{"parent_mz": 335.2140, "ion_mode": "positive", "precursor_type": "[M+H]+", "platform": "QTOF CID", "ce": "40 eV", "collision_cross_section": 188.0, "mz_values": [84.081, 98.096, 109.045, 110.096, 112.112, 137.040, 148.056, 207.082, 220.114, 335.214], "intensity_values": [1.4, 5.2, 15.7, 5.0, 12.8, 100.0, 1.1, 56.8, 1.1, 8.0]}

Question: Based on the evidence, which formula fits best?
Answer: C19H27FN2O2
Question: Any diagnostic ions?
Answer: 109.045 = fluorobenzyl
Question: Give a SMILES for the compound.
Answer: C1(CNC(=O)c2ccc(F)c(COCC3CC3)c2)CCCN(C)C1
